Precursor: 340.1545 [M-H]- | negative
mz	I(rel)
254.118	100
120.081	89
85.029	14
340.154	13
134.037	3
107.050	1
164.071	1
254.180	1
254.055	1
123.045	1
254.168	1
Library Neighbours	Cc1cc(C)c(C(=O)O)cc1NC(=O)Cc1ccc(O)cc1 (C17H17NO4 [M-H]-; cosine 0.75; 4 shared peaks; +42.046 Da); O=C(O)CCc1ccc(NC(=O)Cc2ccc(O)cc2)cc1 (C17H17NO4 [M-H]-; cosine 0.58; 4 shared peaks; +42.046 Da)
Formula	C20H23NO4
Precursor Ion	C20H22NO4-
Name	Efaproxiral
Smiles	Cc1cc(C)cc(NC(=O)Cc2ccc(OC(C)(C)C(=O)O)cc2)c1
Instrument	Orbitrap ID-X
Collision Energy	NCE 15/20/60 merged
